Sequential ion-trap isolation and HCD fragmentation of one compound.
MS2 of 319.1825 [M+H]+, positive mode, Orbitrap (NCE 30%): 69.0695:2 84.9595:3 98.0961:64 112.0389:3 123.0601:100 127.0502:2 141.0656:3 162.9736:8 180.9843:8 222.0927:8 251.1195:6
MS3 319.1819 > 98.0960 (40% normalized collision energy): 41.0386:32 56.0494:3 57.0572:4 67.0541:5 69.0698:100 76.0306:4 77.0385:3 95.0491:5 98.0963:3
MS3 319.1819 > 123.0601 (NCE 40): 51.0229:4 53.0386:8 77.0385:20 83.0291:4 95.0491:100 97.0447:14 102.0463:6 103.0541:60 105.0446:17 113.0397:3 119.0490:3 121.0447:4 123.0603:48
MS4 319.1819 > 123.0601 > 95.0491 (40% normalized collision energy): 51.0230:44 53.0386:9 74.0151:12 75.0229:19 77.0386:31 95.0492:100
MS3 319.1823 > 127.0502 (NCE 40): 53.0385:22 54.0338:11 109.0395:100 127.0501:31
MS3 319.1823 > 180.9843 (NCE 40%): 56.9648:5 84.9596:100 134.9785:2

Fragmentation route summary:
C18H24FN2O2+ -(C12H12FNO2)-> C6H12N+
C18H24FN2O2+ -(C10H16N2O2)-> C8H8F+
C18H24FN2O2+ -(C13H17F)-> C5H7N2O2+
State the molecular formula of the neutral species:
C18H23FN2O2
Candidate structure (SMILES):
Cc1cccc(F)c1CNC(=O)C1CC(=O)N(C2CCCC2)C1
